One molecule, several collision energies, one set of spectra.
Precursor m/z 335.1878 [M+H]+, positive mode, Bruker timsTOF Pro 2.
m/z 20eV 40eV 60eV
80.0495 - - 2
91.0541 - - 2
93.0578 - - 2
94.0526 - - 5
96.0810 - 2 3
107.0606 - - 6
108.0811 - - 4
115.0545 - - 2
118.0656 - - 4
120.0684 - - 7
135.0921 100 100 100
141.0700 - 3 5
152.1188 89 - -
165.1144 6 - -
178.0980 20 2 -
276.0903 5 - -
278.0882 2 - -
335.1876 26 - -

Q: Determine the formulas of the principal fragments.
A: 178.0980 C9H12N3O+, 152.1188 C8H14N3+, 135.0921 C8H11N2+
Q: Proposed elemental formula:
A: C20H22N4O
Q: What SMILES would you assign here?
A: O=C(NCc1ccc2ccccc2c1)NCc1cn2c(n1)CCCC2
Q: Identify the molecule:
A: 3-({5H,6H,7H,8H-imidazo[1,2-a]pyridin-2-yl}methyl)-1-[(naphthalen-2-yl)methyl]urea
